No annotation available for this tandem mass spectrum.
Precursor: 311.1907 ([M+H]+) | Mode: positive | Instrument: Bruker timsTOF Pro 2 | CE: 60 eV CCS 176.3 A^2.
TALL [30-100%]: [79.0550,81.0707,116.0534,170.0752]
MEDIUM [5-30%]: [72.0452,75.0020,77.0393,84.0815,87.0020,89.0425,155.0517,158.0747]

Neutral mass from [M+H]+: 311.1907 - 1.0073 = 310.1834 Da.
20 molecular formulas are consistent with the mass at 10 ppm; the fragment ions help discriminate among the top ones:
C15H26N4OS +2.2 ppm, 100%
C8H23FN10S +7.2 ppm, 93%
C15H23FN4O2 +9.4 ppm, 69%
Annotation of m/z 72.0452 as C3H6NO+ requires C15H26N4OS; C8H23FN10S cannot supply it.
The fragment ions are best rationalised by C15H26N4OS (delta +2.2 ppm, RDBE 5).
Which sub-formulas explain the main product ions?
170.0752 C7H12N3S+, loss of C8H15NO
158.0747 C6H12N3S+, loss of C9H15NO
87.0020 C2H3N2S+, loss of C13H24N2O
84.0815 C5H10N+, loss of C10H17N3OS
81.0707 C6H9+, loss of C9H18N4OS
79.0550 C6H7+, loss of C9H20N4OS
77.0393 C6H5+, loss of C9H22N4OS
72.0452 C3H6NO+, loss of C12H21N3S
Hence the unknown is CN(C)C(=O)C1(CNc2nc(C(C)(C)C)ns2)CCCC1, corresponding to C15H26N4OS.
